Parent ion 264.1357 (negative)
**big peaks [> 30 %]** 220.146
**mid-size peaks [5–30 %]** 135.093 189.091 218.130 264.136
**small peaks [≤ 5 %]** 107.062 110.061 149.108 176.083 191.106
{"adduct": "[M-H]-", "neutral_mass": "265.1426", "formula": "C13H19N3O3", "smiles": "CCN(CC(=O)O)C(=O)c1cnc(C)nc1C(C)C", "instrument": "Bruker timsTOF Pro 2", "collision_energy": "stepped 20/40/60 eV"}
